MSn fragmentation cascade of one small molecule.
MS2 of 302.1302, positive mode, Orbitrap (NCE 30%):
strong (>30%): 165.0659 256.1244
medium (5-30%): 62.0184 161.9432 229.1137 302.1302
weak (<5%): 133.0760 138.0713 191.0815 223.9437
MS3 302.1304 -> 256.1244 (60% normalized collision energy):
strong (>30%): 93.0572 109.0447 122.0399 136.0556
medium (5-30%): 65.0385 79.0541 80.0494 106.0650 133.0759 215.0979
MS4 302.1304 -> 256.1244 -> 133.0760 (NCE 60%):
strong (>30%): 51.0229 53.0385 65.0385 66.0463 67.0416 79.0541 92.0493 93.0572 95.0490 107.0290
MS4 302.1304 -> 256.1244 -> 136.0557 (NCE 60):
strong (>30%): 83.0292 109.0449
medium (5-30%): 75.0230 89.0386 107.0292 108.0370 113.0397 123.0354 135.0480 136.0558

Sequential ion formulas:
C16H17FN3O2+ -(CH2O2)-> C15H15FN3+ -(C7H6FN)-> C8H9N2+
C16H17FN3O2+ -(CH2O2)-> C15H15FN3+ -(C7H8N2)-> C8H7FN+
adduct	[M+H]+
formula	C16H16FN3O2
smiles	O=C(O)c1cccc(N2CCN(c3ccc(F)cc3)CC2)n1
